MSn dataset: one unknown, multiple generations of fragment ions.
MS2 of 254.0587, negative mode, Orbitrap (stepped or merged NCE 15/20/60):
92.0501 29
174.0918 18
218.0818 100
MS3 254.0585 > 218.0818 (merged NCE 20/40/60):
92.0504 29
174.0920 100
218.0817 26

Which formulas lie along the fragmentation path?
C12H13ClNO3- -(ClH)-> C12H12NO3-
Question: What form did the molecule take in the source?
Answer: [M+Cl]-
Question: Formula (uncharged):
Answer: C12H13NO3
Question: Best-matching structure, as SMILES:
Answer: CC1CC1C(=O)Nc1ccc(C(=O)O)cc1
